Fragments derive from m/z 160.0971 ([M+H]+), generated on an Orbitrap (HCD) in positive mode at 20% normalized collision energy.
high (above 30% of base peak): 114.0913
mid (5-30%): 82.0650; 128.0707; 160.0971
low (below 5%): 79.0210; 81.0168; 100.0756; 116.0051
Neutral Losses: CH4O (methanol) to 128.0707, CH2O2 (formic acid (or H2O + CO)) to 114.0913
Formula: C7H13NO3
Smiles: O(C)C1CC(C(=O)O)N(C)C1
Name: (2S,4S)-4-Methoxy-1-methylpyrrolidine-2-carboxylic acid
